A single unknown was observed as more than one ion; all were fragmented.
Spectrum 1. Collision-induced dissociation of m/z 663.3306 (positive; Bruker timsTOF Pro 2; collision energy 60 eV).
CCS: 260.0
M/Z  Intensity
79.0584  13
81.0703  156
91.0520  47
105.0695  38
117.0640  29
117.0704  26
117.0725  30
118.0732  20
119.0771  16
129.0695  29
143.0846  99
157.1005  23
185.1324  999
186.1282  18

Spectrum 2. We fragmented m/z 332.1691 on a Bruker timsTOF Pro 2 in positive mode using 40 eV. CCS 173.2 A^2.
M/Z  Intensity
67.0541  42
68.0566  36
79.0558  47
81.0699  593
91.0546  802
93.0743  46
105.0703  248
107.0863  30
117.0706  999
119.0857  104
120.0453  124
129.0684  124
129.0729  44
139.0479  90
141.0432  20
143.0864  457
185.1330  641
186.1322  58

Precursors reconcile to 331.1617 from 663.3306 as [2M+H]+, 331.1618 from 332.1691 as [M+H]+.
FORMULA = C19H25NO2S
FRAGMENTS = from the [M+H]+ precursor, 185.1330 C14H17+, 117.0706 C9H9+, 105.0703 C8H9+, 91.0546 C7H7+, 81.0699 C6H9+
SMILES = O=C(N1CCS(=O)CC1)C1(Cc2ccccc2)CC2CCC1C2
NAME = 4-{2-benzylbicyclo[2.2.1]heptane-2-carbonyl}-1lambda4-thiomorpholin-1-one
